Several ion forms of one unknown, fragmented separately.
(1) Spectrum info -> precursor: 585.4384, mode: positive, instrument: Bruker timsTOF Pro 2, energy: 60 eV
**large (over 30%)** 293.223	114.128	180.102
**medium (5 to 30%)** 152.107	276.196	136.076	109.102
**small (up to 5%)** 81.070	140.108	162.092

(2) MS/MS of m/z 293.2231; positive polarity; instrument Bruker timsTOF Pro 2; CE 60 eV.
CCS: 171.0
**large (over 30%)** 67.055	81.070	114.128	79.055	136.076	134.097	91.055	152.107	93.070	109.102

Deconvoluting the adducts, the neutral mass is 292.2156 from 585.4384 as [2M+H]+, 292.2158 from 293.2231 as [M+H]+.
Q: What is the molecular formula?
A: C17H28N2O2
Q: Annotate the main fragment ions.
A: from the [2M+H]+ precursor, 293.223 C17H29N2O2+, 276.196 C17H26NO2+, 180.102 C10H14NO2+, 152.107 C9H14NO+, 114.128 C7H16N+
Q: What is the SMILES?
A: O=C1CC(C(=O)N2CCCCCCC2)C2CCCCC2N1
